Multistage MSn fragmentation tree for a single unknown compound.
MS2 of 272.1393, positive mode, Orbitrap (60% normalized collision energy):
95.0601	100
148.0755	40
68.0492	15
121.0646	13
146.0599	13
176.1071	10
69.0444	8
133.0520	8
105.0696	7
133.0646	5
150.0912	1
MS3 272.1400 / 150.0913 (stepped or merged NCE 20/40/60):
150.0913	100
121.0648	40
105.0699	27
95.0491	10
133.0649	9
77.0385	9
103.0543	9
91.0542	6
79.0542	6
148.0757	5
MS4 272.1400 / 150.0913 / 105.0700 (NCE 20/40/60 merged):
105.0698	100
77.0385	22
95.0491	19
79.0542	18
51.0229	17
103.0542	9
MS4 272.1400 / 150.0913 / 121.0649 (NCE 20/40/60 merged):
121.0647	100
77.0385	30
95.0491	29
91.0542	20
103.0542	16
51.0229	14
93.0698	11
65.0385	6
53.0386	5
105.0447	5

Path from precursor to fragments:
C15H18N3O2+, minus C6H6N2O gives C9H12NO+, minus CH3NO gives C8H9+
C15H18N3O2+, minus C6H6N2O gives C9H12NO+, minus CH3N gives C8H9O+
Which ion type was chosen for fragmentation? [M+H]+
Assigned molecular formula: C15H17N3O2
Resolved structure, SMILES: CC(C(=O)N1CCc2ccc(O)cc2C1)n1cccn1
